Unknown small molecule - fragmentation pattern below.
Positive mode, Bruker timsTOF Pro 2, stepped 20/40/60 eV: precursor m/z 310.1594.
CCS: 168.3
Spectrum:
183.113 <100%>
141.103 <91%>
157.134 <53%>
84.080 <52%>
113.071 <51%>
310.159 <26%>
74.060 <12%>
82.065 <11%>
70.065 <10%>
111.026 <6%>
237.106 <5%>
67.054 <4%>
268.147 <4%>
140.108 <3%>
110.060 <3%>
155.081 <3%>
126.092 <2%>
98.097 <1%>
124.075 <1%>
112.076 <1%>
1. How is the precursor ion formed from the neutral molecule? [M+H]+
2. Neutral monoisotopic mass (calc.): 309.1511
3. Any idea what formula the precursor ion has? C15H24N3O2S+
4. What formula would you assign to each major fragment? 183.113 C9H15N2O2+; 157.134 C8H17N2O+; 141.103 C7H13N2O+; 113.071 C5H9N2O+; 84.080 C5H10N+; 82.065 C5H8N+; 74.060 C3H8NO+; 70.065 C4H8N+
5. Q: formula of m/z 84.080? C5H10N+
6. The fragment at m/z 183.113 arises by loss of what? C6H9NS
7. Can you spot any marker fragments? 84.080 = tetrahydropyridinium (piperidine type)
8. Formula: C15H23N3O2S
9. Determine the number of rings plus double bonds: 6
10. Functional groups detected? amide, urea, piperidine, thiophene
11. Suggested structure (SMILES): CC(=O)N(C)C1CCN(C(=O)NCCc2ccsc2)CC1
